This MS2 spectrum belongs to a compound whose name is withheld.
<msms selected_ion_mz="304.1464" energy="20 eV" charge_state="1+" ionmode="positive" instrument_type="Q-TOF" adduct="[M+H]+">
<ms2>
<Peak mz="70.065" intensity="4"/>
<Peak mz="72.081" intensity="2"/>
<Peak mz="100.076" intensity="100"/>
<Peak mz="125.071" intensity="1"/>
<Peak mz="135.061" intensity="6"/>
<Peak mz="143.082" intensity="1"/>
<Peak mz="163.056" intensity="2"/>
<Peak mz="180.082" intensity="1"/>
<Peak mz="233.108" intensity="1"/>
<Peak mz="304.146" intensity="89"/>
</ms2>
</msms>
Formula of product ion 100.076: C5H10NO+
What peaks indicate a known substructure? 100.076 = methylene-morpholinium
Formula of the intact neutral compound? C16H18FN3O2
Which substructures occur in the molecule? tertiary amine, benzene ring, morpholine, aryl fluoride
What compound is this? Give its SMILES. CN1CCOC(c2noc(C3(c4ccccc4F)CC3)n2)C1
Identified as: 2-{5-[1-(2-fluorophenyl)cyclopropyl]-1,2,4-oxadiazol-3-yl}-4-methylmorpholine
